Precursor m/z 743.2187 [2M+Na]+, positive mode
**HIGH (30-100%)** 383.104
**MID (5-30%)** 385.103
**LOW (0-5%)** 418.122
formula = C18H20N2O4S
fragments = 383.104 C18H20N2NaO4S+
instrument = Bruker timsTOF Pro 2
collision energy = 20/40/60 eV combined
ccs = 269.0
